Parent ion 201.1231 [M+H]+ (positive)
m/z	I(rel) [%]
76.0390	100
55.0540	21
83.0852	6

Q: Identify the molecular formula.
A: C9H16N2O3
Q: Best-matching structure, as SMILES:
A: O=C(O)CNC(=O)NC1CCCCC1
Q: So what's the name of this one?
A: N-[(CYCLOHEXYLAMINO)CARBONYL]GLYCINE
Q: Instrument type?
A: Orbitrap ID-X
Q: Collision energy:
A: merged NCE 15/20/60
